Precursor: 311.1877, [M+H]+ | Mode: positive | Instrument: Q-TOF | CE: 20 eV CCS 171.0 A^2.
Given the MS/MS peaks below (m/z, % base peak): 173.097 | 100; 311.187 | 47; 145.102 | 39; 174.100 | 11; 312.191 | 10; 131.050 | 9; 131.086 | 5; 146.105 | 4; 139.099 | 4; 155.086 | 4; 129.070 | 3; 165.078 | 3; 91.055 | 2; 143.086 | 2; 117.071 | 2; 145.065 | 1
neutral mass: 310.1794
precursor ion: C18H23N4O+
fragments: 173.097 C12H13O+; 145.102 C11H13+; 139.099 C6H11N4+; 131.086 C10H11+; 131.050 C9H7O+
diagnostic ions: 91.055 = benzyl/tropylium
formula: C18H22N4O
smiles: C(Cc1ccccc1)C1(C(=O)N2CCC(c3nnc[nH]3)C2)CC1
